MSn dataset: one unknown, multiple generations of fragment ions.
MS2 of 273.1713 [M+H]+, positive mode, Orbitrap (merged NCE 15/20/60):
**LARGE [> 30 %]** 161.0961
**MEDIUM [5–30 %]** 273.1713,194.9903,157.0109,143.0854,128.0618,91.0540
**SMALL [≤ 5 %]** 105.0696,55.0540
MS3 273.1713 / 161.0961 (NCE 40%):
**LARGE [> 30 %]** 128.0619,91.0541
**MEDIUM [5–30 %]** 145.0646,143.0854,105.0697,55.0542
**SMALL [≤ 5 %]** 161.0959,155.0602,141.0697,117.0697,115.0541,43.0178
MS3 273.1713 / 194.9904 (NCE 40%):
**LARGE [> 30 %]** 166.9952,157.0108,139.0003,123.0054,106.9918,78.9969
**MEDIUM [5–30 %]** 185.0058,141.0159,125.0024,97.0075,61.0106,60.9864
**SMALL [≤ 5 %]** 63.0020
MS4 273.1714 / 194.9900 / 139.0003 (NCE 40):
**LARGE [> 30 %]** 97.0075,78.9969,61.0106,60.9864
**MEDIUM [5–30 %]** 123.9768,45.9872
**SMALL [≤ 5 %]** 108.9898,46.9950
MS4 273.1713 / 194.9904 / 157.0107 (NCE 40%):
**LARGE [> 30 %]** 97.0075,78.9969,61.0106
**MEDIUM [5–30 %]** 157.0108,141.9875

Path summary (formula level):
C15H21N4O+, minus C4H8N4 gives C11H13O+
Formula	C15H20N4O
Smiles	CN(Cc1ncn[nH]1)C(=O)c1ccccc1C(C)(C)C
